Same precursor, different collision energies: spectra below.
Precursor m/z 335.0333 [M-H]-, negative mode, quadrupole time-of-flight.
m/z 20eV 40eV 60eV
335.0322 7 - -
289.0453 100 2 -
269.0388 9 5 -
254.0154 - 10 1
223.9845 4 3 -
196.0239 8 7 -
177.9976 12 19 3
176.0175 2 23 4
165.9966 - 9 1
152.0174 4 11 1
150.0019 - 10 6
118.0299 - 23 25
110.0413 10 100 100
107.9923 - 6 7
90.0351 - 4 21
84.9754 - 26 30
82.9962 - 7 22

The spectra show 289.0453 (C14H10FN2O2S-) as the strongest signal at low energy, with 110.0413 (C6H5FN-) taking its place at high energy.
1. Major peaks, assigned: 289.0453 C14H10FN2O2S-; 177.9976 C8H4NO2S-; 176.0175 C9H6NOS-; 152.0174 C7H6NOS-; 150.0019 C7H4NOS-; 118.0299 C7H4NO-; 110.0413 C6H5FN-; 90.0351 C6H4N-
2. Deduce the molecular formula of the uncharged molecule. C15H13FN2O2S2
3. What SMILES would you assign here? O=C(Nc1ccccc1F)C1CSCN1C(=O)c1ccsc1
